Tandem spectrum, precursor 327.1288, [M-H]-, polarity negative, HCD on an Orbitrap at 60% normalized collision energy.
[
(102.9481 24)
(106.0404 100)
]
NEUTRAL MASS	328.1358
FORMULA	C17H20N4OS
SMILES	O=C(NCCn1ccn2nccc12)C1(c2cccs2)CCCC1
